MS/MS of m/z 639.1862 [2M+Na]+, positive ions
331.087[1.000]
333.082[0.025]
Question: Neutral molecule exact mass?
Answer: 308.0983
Question: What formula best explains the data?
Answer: C18H16N2OS
Question: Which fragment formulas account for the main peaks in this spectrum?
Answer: 331.087 C18H16N2NaOS+
Question: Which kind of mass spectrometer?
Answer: Bruker timsTOF Pro 2
Question: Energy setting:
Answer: 20 eV
Question: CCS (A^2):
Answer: 242.4
